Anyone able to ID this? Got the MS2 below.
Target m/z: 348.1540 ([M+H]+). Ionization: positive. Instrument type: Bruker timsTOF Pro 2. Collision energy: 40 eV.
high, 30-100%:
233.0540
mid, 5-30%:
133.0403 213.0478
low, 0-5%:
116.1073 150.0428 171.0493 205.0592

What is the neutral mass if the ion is [M+H]+? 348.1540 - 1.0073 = 347.1467 Da.
Of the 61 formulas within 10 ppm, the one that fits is C15H20F3N3O3 (+3.0 ppm, RDBE 6).
Main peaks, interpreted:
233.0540 C9H8F3N2O2+, loss of C6H13NO
205.0592 C8H8F3N2O+, loss of C7H13NO2
116.1073 C6H14NO+, loss of C9H7F3N2O2
So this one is 2-ethyl-N-{[2-(2,2,2-trifluoroethoxy)pyridin-4-yl]methyl}morpholine-4-carboxamide, C15H20F3N3O3, with SMILES CCC1CN(C(=O)NCc2ccnc(OCC(F)(F)F)c2)CCO1.
